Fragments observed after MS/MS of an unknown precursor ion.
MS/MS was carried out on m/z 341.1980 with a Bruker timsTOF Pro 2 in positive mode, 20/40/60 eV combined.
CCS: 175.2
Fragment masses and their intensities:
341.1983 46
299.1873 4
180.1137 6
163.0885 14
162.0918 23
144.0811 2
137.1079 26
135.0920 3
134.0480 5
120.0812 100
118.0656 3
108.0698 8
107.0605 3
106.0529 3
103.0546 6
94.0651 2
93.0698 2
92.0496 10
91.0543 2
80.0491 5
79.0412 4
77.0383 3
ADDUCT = [M+H]+
FORMULA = C19H24N4O2
SMILES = CCC(NC(=O)NC(C)c1cccc(NC(C)=O)c1)c1ccncc1
